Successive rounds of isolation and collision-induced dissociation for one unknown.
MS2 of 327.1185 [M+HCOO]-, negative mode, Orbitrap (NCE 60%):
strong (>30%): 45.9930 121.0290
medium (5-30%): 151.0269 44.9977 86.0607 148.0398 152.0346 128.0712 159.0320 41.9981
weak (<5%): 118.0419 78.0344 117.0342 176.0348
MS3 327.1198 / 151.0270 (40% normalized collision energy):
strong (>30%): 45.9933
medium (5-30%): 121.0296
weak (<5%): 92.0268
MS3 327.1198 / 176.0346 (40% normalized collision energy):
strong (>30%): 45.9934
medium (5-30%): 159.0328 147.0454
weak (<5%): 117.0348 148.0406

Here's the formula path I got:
C14H19N2O7-, minus C7H14NO4 gives C7H5NO3-
C14H19N2O7-, minus C5H13NO4 gives C9H6NO3-
Deduce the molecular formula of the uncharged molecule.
C13H18N2O5
What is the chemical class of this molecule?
Benzenoids > Benzene and substituted derivatives
Translate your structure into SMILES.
CC(C)C(=O)NC(CO)C(O)c1ccc([N+](=O)[O-])cc1
Q: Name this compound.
Corynecin III
